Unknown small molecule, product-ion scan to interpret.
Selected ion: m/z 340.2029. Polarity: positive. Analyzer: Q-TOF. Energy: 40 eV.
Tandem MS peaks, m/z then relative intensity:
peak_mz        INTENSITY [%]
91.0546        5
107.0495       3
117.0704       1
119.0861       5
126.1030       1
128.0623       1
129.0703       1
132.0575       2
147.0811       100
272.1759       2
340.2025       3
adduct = [M+H]+
neutral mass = 339.1947
precursor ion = C20H26N3O2+
fragments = 147.0811 C10H11O+; 119.0861 C9H11+; 91.0546 C7H7+
diagnostic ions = 107.0495 = hydroxybenzyl; 91.0546 = benzyl/tropylium
formula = C20H25N3O2
rdbe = 10
groups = tertiary amine, benzene ring, piperidine
smiles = c1cc2c(cc1CCN1CCCC(c3noc(C4CC4)n3)C1)CCO2
